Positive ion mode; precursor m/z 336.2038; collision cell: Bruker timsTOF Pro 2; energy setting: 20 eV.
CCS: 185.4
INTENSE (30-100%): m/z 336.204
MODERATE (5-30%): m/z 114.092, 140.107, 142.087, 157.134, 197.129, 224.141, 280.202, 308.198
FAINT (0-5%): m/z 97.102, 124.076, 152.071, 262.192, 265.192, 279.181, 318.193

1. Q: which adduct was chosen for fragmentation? [M+H]+
2. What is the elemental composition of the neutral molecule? C16H25N5O3
3. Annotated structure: CCC1(CC)CNC(=O)C1NC(=O)c1cn(C2CCOCC2)nn1
